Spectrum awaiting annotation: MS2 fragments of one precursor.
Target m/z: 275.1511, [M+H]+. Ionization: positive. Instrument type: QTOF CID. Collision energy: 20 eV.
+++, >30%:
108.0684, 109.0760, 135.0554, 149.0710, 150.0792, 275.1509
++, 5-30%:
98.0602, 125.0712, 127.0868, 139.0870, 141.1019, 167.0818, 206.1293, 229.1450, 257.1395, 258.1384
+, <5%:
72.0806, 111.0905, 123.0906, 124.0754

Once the [M+H]+ adduct is accounted for, M = 275.1511 - 1.0073 = 274.1438 Da.
13 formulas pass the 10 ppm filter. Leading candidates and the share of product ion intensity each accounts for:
C11H19FN4O3 -1.1 ppm, 64%
C12H23N2O3P -2.9 ppm, 64%
C14H18N4O2 +3.1 ppm, 96%
C11H22N4O2S -9.2 ppm, 64%
In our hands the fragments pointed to C14H18N4O2: +3.1 ppm, RDBE 8.
Fragment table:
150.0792 C8H10N2O+, loss of C6H9N2O
149.0710 C8H9N2O+, loss of C6H10N2O
135.0554 C7H7N2O+, loss of C7H12N2O
109.0760 C6H9N2+, loss of C8H10N2O2
108.0684 C6H8N2+, loss of C8H11N2O2
Fragmentation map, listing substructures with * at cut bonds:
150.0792 *CC(=O)Nc1cccc(C)n1
149.0710 *CC(=O)Nc1cccc(C)n1
135.0554 *C(=O)Nc1cccc(C)n1
109.0760 *c1c(C)nn(C)c1C
This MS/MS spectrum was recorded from Cc1cccc(NC(=O)COc2c(C)nn(C)c2C)n1, which has the formula C14H18N4O2.
